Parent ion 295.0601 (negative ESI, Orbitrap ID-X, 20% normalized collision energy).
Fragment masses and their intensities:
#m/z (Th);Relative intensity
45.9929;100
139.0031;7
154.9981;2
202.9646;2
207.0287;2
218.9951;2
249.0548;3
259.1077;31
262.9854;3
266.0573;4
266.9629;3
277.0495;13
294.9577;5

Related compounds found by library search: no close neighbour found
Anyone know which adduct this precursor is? [M+Cl]-
Determine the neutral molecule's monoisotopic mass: 260.0909
Give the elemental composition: C12H12N4O3
Annotate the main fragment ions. 45.9929 NO2-
Structural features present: amide; nitro; benzene ring; imidazole
Structure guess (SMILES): O=C(Cn1ccnc1[N+](=O)[O-])NCc1ccccc1
Structure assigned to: Benznidazole
